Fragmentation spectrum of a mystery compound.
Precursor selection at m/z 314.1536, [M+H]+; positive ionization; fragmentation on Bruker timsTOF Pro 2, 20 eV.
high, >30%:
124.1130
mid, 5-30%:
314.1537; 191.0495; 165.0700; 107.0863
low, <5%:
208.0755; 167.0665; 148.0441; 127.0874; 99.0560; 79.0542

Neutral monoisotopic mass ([M+H]+): 314.1536 - 1.0073 = 313.1463 Da
Formula: C14H23N3O3S, +1.0 ppm, RDBE 5 (one of 34 candidates at 10 ppm).
Breaking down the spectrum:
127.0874 C6H11N2O+, loss of C8H13NO2S
124.1130 C8H14N+, loss of C6H10N2O3S
107.0863 C8H11+, loss of C6H13N3O3S
Our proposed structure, O=S1(=O)CCCN1CCNC(=O)NC1C2C3CCC(C3)C12, matches the formula C14H23N3O3S.
